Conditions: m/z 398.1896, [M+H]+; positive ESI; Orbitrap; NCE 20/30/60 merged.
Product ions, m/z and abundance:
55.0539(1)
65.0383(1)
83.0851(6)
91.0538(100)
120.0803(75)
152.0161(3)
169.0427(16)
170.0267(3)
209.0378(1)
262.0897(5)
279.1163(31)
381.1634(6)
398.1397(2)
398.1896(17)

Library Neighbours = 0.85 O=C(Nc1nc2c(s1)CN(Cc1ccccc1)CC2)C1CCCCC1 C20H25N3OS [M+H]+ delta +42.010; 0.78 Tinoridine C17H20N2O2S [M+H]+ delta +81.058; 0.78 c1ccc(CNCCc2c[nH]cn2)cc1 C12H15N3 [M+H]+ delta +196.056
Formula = C22H27N3O2S
Fragments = 381.1634 C22H25N2O2S+; 279.1163 C14H19N2O2S+; 262.0897 C14H16NO2S+; 169.0427 C7H9N2OS+; 152.0161 C7H6NOS+; 120.0803 C8H10N+; 91.0538 C7H7+; 83.0851 C6H11+
Groups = amide, tertiary amine, benzene ring, thiophene
Smiles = NC(=O)c1c(NC(=O)C2CCCCC2)sc2c1CCN(Cc1ccccc1)C2
